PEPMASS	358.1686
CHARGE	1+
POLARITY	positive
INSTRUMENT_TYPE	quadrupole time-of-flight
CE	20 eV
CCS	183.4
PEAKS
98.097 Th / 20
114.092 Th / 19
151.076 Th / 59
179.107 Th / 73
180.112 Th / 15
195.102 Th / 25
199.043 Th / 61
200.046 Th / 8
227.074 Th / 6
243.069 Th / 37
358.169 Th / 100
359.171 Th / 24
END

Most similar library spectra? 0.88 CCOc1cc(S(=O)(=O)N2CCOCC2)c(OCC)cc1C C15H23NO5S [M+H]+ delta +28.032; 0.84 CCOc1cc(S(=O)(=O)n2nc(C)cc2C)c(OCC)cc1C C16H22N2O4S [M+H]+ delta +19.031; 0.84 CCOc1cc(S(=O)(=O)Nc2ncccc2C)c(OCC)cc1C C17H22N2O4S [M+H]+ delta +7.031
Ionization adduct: [M+H]+
Neutral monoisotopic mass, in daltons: 357.1610
What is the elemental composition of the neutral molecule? C17H27NO5S
Peak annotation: 243.069 C11H15O4S+; 227.074 C11H15O3S+; 199.043 C9H11O3S+; 179.107 C11H15O2+; 151.076 C9H11O2+; 114.092 C6H12NO+; 98.097 C6H12N+
What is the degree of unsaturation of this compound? 5
Can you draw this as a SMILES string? CCOc1cc(C)c(OCC)cc1S(=O)(=O)N1CC(C)OC(C)C1
